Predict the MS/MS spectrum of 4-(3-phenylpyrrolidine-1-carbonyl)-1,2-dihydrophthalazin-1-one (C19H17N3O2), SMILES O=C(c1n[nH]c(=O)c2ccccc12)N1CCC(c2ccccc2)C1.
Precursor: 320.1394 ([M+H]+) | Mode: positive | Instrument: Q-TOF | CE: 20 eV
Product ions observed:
131.086 29 C10H11+
145.040 3 C8H5N2O+
148.113 14 C10H14N+
173.035 39 C9H5N2O2+
190.061 9 C9H8N3O2+
202.062 30 C10H8N3O2+
320.140 100 C19H18N3O2+
CCS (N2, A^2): 177.3
